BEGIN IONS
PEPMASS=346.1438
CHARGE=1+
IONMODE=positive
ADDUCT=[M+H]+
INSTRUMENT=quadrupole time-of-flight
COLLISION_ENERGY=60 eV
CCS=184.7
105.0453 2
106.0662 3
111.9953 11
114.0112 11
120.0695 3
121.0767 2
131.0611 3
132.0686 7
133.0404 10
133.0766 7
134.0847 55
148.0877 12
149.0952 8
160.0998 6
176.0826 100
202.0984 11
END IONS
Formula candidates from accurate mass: C14H23N3O5S (+2.0 ppm), C17H20ClN5O (+2.6 ppm), C12H17F6N5 (-6.6 ppm), C14H20FN3O6 (+8.4 ppm), C19H23NO3S (-9.7 ppm); 64 CHNOPSFCl formulas within 10 ppm
Proposed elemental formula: C17H20ClN5O
Formula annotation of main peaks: 176.0826 C9H10N3O+, 148.0877 C8H10N3+, 134.0847 C8H10N2+, 114.0112 C5H5ClN+, 111.9953 C5H3ClN+
Best-matching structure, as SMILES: CN1CCN(c2cc(CNC(=O)c3ncccc3Cl)ccn2)CC1
